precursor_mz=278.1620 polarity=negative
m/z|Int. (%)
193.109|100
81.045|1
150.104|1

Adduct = [M-H]-
Candidate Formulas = C13H29NOS2 (+0.8 ppm), C13H21N5O2 (-0.9 ppm), C11H26N3O3P (-6.8 ppm), C12H26ClN3O2 (-7.4 ppm), C11H20F3N5 (+7.9 ppm); 9 CHNOPSFCl formulas within 10 ppm
Formula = C13H21N5O2
Fragments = 193.109 C9H13N4O-
Name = 3-(5-carbamoyl-1H-pyrazol-3-yl)-N-(propan-2-yl)piperidine-1-carboxamide
Smiles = CC(C)NC(=O)N1CCCC(c2cc(C(N)=O)[nH]n2)C1
Instrument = Bruker timsTOF Pro 2
Collision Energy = 20/40/60 eV combined
Ccs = 165.7
